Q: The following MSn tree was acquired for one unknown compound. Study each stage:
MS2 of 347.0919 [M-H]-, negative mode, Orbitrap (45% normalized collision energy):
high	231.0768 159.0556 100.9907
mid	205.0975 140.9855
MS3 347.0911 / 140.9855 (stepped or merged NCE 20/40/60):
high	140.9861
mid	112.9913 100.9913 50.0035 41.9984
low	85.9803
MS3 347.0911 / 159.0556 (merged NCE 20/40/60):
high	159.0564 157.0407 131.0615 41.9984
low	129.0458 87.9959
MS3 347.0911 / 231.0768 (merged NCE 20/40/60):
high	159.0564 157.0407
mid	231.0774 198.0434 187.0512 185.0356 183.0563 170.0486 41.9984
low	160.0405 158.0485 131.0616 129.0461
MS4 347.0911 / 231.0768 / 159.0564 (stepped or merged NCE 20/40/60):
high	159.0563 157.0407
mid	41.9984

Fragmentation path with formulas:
C16H16ClN4O3-, minus C11H14N2O2 gives C5H2ClN2O-
C16H16ClN4O3-, minus C7H9ClN2O2 gives C9H7N2O-
C16H16ClN4O3-, minus C4H5ClN2 gives C12H11N2O3-, minus C3H4O2 gives C9H7N2O-
Suggest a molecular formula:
C16H17ClN4O3
Write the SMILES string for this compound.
COCC(=O)N1CCc2cc(NC(=O)Cn3cc(Cl)cn3)ccc21
